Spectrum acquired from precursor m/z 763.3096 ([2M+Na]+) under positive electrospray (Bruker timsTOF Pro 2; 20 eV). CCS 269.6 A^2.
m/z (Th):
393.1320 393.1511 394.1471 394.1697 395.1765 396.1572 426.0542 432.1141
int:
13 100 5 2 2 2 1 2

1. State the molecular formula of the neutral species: C20H20F2N4O
